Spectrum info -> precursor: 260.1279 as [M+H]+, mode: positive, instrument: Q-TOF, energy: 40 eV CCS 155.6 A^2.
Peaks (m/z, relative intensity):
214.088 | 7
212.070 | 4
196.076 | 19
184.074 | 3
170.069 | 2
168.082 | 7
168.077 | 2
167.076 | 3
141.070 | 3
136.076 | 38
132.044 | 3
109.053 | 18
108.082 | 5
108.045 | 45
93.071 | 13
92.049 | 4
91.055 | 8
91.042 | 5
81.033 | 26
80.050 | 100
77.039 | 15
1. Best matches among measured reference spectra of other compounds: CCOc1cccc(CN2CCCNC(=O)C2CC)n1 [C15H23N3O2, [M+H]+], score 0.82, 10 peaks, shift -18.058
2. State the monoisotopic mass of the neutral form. 259.1208
3. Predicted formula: C15H17NO3
4. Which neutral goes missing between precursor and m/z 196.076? C2H8O2
5. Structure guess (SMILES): CCOc1cccc(COc2ccccc2CO)n1
6. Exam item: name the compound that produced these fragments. {2-[(6-ethoxypyridin-2-yl)methoxy]phenyl}methanol
